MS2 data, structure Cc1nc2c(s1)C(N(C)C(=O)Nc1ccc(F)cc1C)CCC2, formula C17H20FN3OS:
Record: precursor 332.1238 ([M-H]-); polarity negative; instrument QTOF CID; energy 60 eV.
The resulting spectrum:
200.0855|36; 181.0743|43; 179.0629|141; 150.0693|39; 150.0370|371; 149.0273|49; 149.0216|28; 140.0538|34; 138.0351|38; 124.0561|660; 112.0227|121; 106.0639|55; 70.9959|999
